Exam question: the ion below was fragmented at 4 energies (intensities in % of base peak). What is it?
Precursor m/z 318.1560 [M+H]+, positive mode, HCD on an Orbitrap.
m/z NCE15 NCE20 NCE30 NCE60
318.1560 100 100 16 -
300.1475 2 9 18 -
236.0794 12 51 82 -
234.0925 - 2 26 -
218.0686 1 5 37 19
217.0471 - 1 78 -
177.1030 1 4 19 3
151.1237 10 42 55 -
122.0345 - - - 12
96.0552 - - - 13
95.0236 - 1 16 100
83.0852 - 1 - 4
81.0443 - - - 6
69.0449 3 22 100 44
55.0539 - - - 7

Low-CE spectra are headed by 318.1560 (C15H20N5O3+); high-CE spectra are headed by 95.0236 (C4H3N2O+).
Fragments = 300.1475 C15H18N5O2+; 236.0794 C9H10N5O3+; 177.1030 C10H13N2O+; 151.1237 C9H15N2+; 122.0345 C5H4N3O+; 96.0552 C4H6N3+; 95.0236 C4H3N2O+; 69.0449 C3H5N2+
Formula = C15H19N5O3
Smiles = O=C(O)Cn1ccc(NC(=O)c2cnn(C3CCCCC3)c2)n1
